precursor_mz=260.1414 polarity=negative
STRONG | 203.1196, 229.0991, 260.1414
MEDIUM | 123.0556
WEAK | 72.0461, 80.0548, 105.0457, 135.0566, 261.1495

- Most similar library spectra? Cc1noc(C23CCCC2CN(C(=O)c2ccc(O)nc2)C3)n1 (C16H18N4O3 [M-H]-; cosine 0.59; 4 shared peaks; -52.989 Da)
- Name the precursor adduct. [M-H-H2O]-
- State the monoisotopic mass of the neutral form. 279.1583
- Possible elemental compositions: C11H22FN3O4 (-0.7 ppm), C14H21N3O3 (+3.4 ppm), C14H21F4N (-6.3 ppm), C8H22N7O2P (+7.1 ppm), C11H25N3O3S (-8.7 ppm); 12 CHNOPSFCl formulas within 10 ppm
- What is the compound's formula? C14H21N3O3
- The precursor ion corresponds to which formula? C14H18N3O2-
- Major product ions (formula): 229.0991 C13H13N2O2-, 203.1196 C12H15N2O-, 123.0556 C6H7N2O-
- Substructures: amide; alcohol; piperidine
- Canonical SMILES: C1(O)(CC(=O)NC)CCCN(C(=O)c2[nH]ccc2C)C1
- Instrument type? Bruker timsTOF Pro 2
- CE: 20 eV
- Collision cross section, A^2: 160.7
